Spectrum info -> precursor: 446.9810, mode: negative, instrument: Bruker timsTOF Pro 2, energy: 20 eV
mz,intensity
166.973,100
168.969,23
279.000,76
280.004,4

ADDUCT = [M-H]-
CANDIDATE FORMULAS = C20H14Cl2N2O2S2 (+2.0 ppm), C11H11ClF2N4O9S (-4.6 ppm), C14H4F4N4O9 (-7.1 ppm), C14H16Cl2F6OS2 (-9.2 ppm); 390 CHNOPSFCl formulas within 10 ppm
FORMULA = C20H14Cl2N2O2S2
SMILES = O=C(NCCNC(=O)c1sc2ccccc2c1Cl)c1sc2ccccc2c1Cl
NAME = 3-chloro-N-{2-[(3-chloro-1-benzothiophen-2-yl)formamido]ethyl}-1-benzothiophene-2-carboxamide
